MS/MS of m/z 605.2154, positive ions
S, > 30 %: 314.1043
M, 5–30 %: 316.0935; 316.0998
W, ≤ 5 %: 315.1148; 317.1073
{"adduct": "[2M+Na]+", "formula": "C15H18ClN3O", "precursor_ion": "C30H36Cl2N6NaO2+", "instrument": "Bruker timsTOF Pro 2", "collision_energy": "40 eV", "ccs": "248.7"}
